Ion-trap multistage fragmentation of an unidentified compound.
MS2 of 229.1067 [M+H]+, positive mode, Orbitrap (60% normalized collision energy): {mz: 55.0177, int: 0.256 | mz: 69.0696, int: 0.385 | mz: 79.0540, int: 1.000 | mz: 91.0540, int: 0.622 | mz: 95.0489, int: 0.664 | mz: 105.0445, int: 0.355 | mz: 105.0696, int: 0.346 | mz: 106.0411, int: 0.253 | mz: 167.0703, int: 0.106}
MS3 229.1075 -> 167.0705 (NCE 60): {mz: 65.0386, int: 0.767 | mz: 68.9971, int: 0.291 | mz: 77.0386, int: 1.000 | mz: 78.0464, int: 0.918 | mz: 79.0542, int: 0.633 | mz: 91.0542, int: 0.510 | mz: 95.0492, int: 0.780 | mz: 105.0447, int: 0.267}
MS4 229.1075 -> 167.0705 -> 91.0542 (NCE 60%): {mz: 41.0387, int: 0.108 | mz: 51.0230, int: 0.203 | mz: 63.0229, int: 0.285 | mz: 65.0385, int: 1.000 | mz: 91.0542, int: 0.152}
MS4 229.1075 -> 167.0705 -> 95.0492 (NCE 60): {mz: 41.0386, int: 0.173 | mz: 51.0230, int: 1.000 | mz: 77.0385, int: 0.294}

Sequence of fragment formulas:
C11H17O5+ -(C2H6O2)-> C9H11O3+ -(C3H4O2)-> C6H7O+
- Assigned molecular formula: C11H16O5
- Assign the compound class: Pyrans / Pyranones and derivatives
- Compound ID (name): (7S,8R)-(-)-Chlamydospordiol
- Structure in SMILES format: COc1cc(=O)oc(C(C)C(C)O)c1CO
